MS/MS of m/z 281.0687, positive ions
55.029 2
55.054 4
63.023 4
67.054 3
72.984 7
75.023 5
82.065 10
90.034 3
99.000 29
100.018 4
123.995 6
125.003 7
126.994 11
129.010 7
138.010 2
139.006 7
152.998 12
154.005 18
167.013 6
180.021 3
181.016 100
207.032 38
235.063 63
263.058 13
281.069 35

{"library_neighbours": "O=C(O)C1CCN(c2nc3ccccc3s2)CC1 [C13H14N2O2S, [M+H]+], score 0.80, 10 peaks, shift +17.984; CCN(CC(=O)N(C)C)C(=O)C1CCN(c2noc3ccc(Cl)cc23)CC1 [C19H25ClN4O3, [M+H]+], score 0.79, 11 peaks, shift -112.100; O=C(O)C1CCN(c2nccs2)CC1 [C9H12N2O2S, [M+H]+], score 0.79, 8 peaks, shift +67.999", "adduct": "[M+H]+", "formula": "C13H13ClN2O3", "smiles": "O=C(O)C1CCN(c2noc3ccc(Cl)cc23)CC1", "instrument": "Orbitrap ID-X, MSn scans merged into one pseudo-MS2", "collision_energy": "NCE 20/30/40/60 merged"}
